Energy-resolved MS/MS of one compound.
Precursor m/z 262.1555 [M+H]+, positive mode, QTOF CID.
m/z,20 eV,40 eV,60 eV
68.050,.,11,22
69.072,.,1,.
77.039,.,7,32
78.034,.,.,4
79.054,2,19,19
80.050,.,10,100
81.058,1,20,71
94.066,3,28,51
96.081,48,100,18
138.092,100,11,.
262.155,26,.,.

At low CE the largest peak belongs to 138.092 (C8H12NO+); by high CE, 80.050 (C5H6N+) is largest.
Fragmentation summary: 138.092 C8H12NO+, 96.081 C6H10N+, 94.066 C6H8N+, 81.058 C5H7N+, 80.050 C5H6N+. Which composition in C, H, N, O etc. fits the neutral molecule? C14H19N3O2. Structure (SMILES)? CCc1cc(=O)n(Cc2ncc(C(C)(C)C)o2)cn1. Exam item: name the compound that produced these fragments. 3-[(5-tert-butyl-1,3-oxazol-2-yl)methyl]-6-ethyl-3,4-dihydropyrimidin-4-one.
